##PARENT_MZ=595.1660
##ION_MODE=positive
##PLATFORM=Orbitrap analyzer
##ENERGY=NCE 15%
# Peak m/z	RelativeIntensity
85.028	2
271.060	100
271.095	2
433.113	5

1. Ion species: [M+H]+
2. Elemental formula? C27H30O15
3. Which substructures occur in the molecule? phenol; alcohol; glycoside; benzene ring
4. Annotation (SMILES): O=c1cc(-c2ccccc2)oc2cc(OC3OC(COC4OC(CO)C(O)C(O)C4O)C(O)C(O)C3O)c(O)c(O)c12
5. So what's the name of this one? Oroxin B
